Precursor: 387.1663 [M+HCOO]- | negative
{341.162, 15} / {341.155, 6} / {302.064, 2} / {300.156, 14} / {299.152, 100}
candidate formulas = C12H23N8O2P (-0.2 ppm), C18H30O2S2 (-1.8 ppm), C11H27FN6OS2 (+2.7 ppm), C18H22N4O3 (-3.2 ppm), C12H24F2N4O5 (-9.9 ppm); 48 CHNOPSFCl formulas within 10 ppm
formula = C18H22N4O3
smiles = COCCn1cc(CNC(=O)C2Cc3ccccc3N2C(C)=O)cn1
instrument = Bruker timsTOF Pro 2
collision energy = 20 eV
ccs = 194.5
